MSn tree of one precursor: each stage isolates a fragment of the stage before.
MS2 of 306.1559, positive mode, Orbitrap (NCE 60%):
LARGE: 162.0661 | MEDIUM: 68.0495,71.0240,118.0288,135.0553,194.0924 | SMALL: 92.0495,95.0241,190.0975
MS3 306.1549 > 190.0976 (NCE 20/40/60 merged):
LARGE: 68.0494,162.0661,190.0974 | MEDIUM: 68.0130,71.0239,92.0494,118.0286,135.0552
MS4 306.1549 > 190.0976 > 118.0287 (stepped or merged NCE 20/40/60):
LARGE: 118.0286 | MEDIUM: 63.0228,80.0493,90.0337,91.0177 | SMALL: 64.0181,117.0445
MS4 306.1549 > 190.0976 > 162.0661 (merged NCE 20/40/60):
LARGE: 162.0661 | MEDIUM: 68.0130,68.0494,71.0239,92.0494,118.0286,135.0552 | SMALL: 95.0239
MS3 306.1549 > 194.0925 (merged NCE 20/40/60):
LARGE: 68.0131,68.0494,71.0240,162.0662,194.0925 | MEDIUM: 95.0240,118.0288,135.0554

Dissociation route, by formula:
C14H20N5O3+ -(C4H8N2O2)-> C10H12N3O+ -(C3H8N2)-> C7H4NO+
C14H20N5O3+ -(C4H8N2O2)-> C10H12N3O+ -(C2H4)-> C8H8N3O+
C14H20N5O3+ -(C5H8N2O)-> C9H12N3O2+
adduct	[M+H]+
formula	C14H19N5O3
smiles	CCOc1cc(N2CC(OC)CC2c2nnc(C)o2)ncn1
